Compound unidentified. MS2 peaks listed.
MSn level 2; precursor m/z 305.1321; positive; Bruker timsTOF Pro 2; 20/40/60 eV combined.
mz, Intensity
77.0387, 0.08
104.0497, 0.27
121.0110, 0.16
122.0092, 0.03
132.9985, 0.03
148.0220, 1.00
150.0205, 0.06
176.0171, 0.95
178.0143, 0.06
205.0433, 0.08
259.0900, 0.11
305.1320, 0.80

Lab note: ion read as [M+H]+, so M = 305.1321 - 1.0073 = 304.1248 Da.
Against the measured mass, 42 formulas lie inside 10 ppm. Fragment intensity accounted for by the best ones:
C7H22FN6O2PS +0.5 ppm, 76%
C10H19F3N2O5 +0.7 ppm, 78%
C16H20N2O2S +0.9 ppm, 94%
C16H20N2O2S (+0.9 ppm, RDBE 8) gives the best fit to the product ions.
Peak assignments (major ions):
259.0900 C14H15N2OS+, loss of ethanol (C2H6O)
205.0433 C10H9N2OS+, loss of C6H12O
176.0171 C9H6NOS+, loss of C7H15NO
148.0220 C8H6NS+, loss of C8H15NO2
77.0387 C6H5+, loss of C10H16N2O2S; phenyl
Rough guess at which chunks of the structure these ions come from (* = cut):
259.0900 *CC1CCN(C(=O)c2nsc3ccc(C)cc23)C1
176.0171 *C(=O)c1nsc2ccc(C)cc12
148.0220 *c1nsc2ccc(C)cc12
Answer: 3-[3-(ethoxymethyl)pyrrolidine-1-carbonyl]-5-methyl-1,2-benzothiazole; C16H20N2O2S; CCOCC1CCN(C(=O)c2nsc3ccc(C)cc23)C1
